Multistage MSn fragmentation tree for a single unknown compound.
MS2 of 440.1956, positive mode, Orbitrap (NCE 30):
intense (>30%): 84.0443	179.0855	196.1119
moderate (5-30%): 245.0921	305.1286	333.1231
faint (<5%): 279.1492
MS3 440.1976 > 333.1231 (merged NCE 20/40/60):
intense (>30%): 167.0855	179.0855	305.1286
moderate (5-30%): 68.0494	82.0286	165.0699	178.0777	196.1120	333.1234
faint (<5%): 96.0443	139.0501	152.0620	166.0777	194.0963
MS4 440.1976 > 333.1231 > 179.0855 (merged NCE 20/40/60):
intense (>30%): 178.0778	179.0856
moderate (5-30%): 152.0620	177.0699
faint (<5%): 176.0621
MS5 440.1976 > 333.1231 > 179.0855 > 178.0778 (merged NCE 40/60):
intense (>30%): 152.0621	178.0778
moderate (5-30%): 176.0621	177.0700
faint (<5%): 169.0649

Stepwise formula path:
C27H26N3O3+ -(C7H9N)-> C20H17N2O3+ -(C6H6N2O3)-> C14H11+ -(H)-> C14H10+
Adduct: [M+H]+
Formula: C27H25N3O3
Smiles: Cc1cccc(N2C(=O)NC(CCC(=O)N3Cc4ccccc4-c4ccccc4C3)C2=O)c1
